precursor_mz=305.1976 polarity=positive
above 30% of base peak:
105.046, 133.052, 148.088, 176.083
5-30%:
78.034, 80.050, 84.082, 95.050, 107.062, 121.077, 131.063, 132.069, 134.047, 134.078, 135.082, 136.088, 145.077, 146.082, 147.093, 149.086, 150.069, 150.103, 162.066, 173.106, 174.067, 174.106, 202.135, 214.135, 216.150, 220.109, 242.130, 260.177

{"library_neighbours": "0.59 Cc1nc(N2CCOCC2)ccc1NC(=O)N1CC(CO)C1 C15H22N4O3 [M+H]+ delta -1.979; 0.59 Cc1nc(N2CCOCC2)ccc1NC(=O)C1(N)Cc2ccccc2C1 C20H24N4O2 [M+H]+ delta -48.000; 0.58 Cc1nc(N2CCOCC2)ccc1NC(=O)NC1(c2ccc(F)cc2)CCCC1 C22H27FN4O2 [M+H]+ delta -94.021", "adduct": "[M+H]+", "candidate_formulas": "C16H24N4O2 (+1.3 ppm), C11H24F4N4O (+5.6 ppm), C9H21FN10O (+6.4 ppm); 12 CHNOPSFCl formulas within 10 ppm", "formula": "C16H24N4O2", "rdbe": "7", "groups": "amide, primary amine, pyridine, morpholine", "smiles": "Cc1nc(N2CCOCC2)ccc1NC(=O)C1(N)CCCC1", "instrument": "Bruker timsTOF Pro 2", "collision_energy": "60 eV", "ccs": "180.6"}
